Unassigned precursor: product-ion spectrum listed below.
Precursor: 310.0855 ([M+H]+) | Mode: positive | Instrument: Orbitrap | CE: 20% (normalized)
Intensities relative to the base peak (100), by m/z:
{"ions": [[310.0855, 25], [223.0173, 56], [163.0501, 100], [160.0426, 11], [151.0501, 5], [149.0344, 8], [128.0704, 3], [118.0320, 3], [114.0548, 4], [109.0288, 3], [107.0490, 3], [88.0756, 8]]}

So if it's [M+H]+, the molecule itself is 310.0855 - 1.0073 = 309.0782 Da.
Accurate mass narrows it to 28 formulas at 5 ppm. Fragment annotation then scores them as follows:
C13H15N3O4S -0.3 ppm, 99%
C11H9F2N7O2 -1.2 ppm, 97%
C12H13FN5O2P -2.8 ppm, 71%
In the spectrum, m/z 118.0320 is attributed to C4H8NOS+ from C13H15N3O4S, which C11H9F2N7O2 cannot reproduce.
Chosen: C13H15N3O4S. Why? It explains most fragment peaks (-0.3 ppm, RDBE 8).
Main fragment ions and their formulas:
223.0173 C9H7N2O3S+, loss of morpholine (C4H9NO)
160.0426 C6H10NO2S+, loss of C7H6N2O2
151.0501 C7H7N2O2+, loss of C6H9NO2S
149.0344 C7H5N2O2+, loss of C6H11NO2S
118.0320 C4H8NOS+, loss of C9H8N2O3
114.0548 C5H8NO2+, loss of C8H8N2O2S
88.0756 C4H10NO+, loss of C9H6N2O3S
The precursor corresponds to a C13H15N3O4S species with structure Cc1occc1-c1nnc(SCC(=O)N2CCOCC2)o1.
